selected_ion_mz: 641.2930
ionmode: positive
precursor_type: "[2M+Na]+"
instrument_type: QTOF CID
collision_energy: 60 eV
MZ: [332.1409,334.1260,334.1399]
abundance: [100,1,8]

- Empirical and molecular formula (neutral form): C15H23N3O2S
